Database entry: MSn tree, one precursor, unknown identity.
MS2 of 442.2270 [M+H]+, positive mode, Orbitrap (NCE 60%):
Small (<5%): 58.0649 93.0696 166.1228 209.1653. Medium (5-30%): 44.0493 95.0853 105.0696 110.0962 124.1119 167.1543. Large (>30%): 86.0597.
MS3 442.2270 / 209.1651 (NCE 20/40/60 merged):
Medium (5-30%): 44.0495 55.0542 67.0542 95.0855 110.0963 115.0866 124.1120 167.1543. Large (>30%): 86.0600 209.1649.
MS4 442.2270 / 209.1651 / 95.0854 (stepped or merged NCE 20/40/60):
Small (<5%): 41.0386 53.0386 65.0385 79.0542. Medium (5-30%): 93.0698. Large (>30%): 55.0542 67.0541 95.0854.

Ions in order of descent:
C23H32N5O2S+, minus C11H11N3OS gives C12H21N2O+, minus C5H10N2O gives C7H11+
Question: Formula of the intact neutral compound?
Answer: C23H31N5O2S
Question: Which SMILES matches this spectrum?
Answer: CC(=O)N1CCN(Cc2nnc(C(=O)NCc3ccc(C)cc3)s2)CC12CCCCC2
